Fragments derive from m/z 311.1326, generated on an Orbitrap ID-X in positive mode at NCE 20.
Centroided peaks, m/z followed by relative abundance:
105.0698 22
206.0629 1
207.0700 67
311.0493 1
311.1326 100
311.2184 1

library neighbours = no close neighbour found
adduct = [M+H]+
formula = C17H18N4S
fragments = 207.0700 C9H11N4S+; 105.0698 C8H9+
smiles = Cc1ccc(CSc2nnc(-c3ccc(N)cc3)n2C)cc1
name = 4-{4-methyl-5-[(4-methylbenzyl)sulfanyl]-4H-1,2,4-triazol-3-yl}aniline
